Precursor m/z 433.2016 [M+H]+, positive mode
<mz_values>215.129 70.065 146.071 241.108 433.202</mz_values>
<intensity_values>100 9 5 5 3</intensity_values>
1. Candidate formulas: C20H28N6O3S (-0.1 ppm), C16H33FN2O8S (+0.4 ppm), C18H35Cl2FN2O4 (-3.4 ppm); 78 CHNOPSFCl formulas within 5 ppm
2. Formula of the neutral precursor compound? C20H28N6O3S
3. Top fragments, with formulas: 241.108 C13H13N4O+; 215.129 C12H15N4+; 146.071 C8H8N3+; 70.065 C4H8N+
4. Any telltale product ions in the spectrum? 70.065 = pyrrolinium (proline/pyrrolidine immonium)
5. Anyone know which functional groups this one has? sulfonamide; urea; benzene ring; piperidine; pyrrolidine
6. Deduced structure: CCS(=O)(=O)N1CCC(NC(=O)N2CCCC2c2nc(-c3ccccc3)n[nH]2)CC1
7. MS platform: Orbitrap ID-X
8. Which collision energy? NCE 20%
